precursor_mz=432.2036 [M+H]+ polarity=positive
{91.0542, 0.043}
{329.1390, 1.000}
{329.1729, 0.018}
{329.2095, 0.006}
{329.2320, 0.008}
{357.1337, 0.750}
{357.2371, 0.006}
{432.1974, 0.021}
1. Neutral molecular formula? C24H25N5O3
2. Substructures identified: amide, methoxy, benzene ring, pyrimidine
3. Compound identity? 2-{4-BENZYL-5-METHYL-7-OXO-2-PHENYL-4H,7H-[1,2,4]TRIAZOLO[1,5-A]PYRIMIDIN-6-YL}-N-(2-METHOXYETHYL)ACETAMIDE
4. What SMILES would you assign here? COCCNC(=O)Cc1c(C)n(Cc2ccccc2)c2nc(-c3ccccc3)nn2c1=O
5. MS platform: Orbitrap ID-X
6. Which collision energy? 20% (normalized)
